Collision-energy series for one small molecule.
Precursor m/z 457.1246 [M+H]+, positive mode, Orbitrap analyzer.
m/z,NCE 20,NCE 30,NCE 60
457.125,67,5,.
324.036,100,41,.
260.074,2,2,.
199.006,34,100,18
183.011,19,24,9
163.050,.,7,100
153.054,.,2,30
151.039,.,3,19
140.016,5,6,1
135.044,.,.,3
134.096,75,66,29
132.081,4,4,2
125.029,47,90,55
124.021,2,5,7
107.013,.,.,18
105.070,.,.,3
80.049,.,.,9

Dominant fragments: 324.036 C14H14NO4S2+, 199.006 C8H7O4S+, 183.011 C8H7O3S+, 134.096 C9H12N+, 125.029 C6H7NS+, 107.013 C6H3O2+. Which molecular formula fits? C23H24N2O4S2. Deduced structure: c1cccc2c1CCN(C(CNS(=O)(=O)c1ccc3c(c1)OCCO3)c1ccsc1)C2.
